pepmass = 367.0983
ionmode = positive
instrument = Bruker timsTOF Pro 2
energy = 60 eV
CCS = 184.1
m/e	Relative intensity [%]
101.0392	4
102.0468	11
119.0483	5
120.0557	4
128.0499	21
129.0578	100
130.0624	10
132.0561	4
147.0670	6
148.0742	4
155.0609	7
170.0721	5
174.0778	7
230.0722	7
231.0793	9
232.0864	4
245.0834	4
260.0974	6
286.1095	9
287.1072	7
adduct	[M+H]+
neutral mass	366.0899
precursor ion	C17H15N6O2S+
fragments	174.0778 C8H8N5+; 147.0670 C7H7N4+; 129.0578 C9H7N+; 128.0499 C9H6N+
formula	C17H14N6O2S
rdbe	14
groups	sulfonamide; benzene ring; pyridine; pyrazole; pyrimidine
smiles	c1cc(-c2cnn(C)c2)nc(NS(=O)(=O)c2cccc3cnccc23)n1
